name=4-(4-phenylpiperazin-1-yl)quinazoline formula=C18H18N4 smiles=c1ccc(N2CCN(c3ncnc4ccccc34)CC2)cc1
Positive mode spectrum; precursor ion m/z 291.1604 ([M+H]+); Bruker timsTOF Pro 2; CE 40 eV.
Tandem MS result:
145.0765	100
172.0875	94
131.0608	78
291.1600	21
104.0500	13
161.1066	8
128.0499	7
120.0813	7
132.0807	6
77.0387	6
118.0654	5
158.0717	5
106.0654	5
146.0964	4
235.1102	3
147.0912	3
133.0764	3
144.0690	3
91.0541	2
